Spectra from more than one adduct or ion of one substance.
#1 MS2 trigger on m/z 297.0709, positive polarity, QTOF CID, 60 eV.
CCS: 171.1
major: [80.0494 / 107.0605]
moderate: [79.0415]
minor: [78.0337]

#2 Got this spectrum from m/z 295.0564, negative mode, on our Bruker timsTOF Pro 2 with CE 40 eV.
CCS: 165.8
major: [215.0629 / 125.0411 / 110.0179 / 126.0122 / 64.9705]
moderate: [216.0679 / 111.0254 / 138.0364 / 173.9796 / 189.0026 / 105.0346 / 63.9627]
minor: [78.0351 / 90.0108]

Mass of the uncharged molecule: 296.0636 from 297.0709 as [M+H]+; 296.0637 from 295.0564 as [M-H]-.
Q: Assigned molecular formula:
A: C13H13FN2O3S
Q: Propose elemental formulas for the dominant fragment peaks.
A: from the [M+H]+ precursor, 107.0605 C6H7N2+; 80.0494 C5H6N+; 79.0415 C5H5N+; 78.0337 C5H4N+
Q: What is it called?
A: 4-fluoro-3-methoxy-N-[(pyridin-4-yl)methyl]benzene-1-sulfonamide
Q: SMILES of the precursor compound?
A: COc1cc(S(=O)(=O)NCc2ccncc2)ccc1F
